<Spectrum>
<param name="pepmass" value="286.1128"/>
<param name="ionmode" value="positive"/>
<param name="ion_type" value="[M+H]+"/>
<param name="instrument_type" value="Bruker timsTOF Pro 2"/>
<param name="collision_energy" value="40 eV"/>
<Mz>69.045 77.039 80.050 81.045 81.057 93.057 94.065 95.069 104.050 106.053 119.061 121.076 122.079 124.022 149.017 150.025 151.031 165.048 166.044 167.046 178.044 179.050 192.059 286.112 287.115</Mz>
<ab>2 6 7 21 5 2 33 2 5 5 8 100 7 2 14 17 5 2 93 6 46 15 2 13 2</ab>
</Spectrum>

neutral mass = 285.1048
candidate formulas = C14H15N5S (+2.5 ppm), C12H22Cl2FNO (-2.5 ppm), C9H21FN3O2PS (-7.3 ppm); 26 CHNOPSFCl formulas within 10 ppm
formula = C14H15N5S
smiles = Cc1csc2ncnc(N3CCCC3c3ccn[nH]3)c12
